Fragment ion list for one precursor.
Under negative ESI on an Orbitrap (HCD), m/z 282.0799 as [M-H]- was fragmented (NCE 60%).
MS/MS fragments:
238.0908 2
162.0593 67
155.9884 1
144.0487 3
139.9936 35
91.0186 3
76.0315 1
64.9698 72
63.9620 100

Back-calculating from [M-H]-, 282.0799 + 1.0073 yields a neutral mass of 283.0872 Da.
Candidate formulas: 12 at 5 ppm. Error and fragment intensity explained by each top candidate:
C8H18ClN5O2S +0.7 ppm, 99%
C14H10FN5O +0.8 ppm, 25%
C7H18N5O3PS +1.3 ppm, 99%
C13H17NO4S -2.3 ppm, 100%
C12H15FN3O2P -5.0 ppm, 26%
Rather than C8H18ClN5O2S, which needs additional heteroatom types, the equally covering C13H17NO4S is selected (-2.3 ppm, RDBE 6).
Fragments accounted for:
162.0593 C6H12NO2S-, loss of C7H4O2
139.9936 C6H4O2S-, loss of C7H12NO2
64.9698 HO2S-, loss of C13H15NO2
63.9620 O2S-, loss of C13H16NO2
The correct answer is 4-(cyclohexylsulfamoyl)benzoic acid, C13H17NO4S, SMILES O=C(O)c1ccc(S(=O)(=O)NC2CCCCC2)cc1.
Into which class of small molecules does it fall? Benzenesulfonamides
